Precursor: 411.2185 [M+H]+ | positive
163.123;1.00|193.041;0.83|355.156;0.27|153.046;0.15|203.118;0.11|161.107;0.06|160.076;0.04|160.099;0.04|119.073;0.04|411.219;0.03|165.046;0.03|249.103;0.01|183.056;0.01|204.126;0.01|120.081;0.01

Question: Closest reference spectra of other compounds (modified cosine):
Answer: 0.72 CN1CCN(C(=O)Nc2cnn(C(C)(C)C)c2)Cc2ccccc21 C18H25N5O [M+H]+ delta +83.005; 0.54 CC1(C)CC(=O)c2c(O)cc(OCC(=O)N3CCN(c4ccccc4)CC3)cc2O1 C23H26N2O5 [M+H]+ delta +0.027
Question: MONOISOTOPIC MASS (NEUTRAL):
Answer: 410.2118
Question: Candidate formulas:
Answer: C23H27FN4O2 (-1.4 ppm), C18H36ClN2O4P (+2.7 ppm), C16H32F2N6S2 (+3.5 ppm), C11H30F3N8O3P (-4.5 ppm); 41 CHNOPSFCl formulas within 5 ppm
Question: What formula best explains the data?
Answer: C23H27FN4O2
Question: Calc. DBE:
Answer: 12
Question: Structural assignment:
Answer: CC(C)(C)n1c(=O)c2ccc(F)cc2n1CC(=O)N1CCN(c2ccccc2)CC1
Question: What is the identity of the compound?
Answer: 2-TERT-BUTYL-6-FLUORO-1-[2-OXO-2-(4-PHENYLPIPERAZIN-1-YL)ETHYL]-2,3-DIHYDRO-1H-INDAZOL-3-ONE
Question: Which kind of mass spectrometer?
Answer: Orbitrap ID-X
Question: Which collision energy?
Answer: 30% (normalized)
